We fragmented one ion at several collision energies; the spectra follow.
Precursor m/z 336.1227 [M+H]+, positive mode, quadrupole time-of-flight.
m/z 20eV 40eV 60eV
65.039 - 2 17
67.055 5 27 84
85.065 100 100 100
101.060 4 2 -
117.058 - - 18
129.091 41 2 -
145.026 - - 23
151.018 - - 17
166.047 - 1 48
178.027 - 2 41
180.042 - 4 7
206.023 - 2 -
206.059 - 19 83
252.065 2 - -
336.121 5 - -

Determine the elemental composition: C15H17F4NO3
Compound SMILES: CC(OCC1CCCO1)C(=O)Nc1cc(C(F)(F)F)ccc1F
